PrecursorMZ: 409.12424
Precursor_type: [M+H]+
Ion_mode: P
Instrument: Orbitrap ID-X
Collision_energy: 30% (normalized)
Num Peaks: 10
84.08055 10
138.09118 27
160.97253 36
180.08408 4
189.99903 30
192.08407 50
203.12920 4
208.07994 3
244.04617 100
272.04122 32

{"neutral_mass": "408.1177", "precursor_ion": "C19H25N2O4S2+", "fragments": "272.04122 C11H14NO3S2+, 244.04617 C10H14NO2S2+, 160.97253 C5H5O2S2+", "diagnostic_ions": "84.08055 = tetrahydropyridinium (piperidine type)", "formula": "C19H24N2O4S2", "rdbe": "9", "groups": "amide; methoxy; sulfonamide; benzene ring; piperidine; thiophene", "smiles": "COc1ccc(NC(=O)C2CCCN(S(=O)(=O)c3ccc(C)s3)C2)cc1C"}
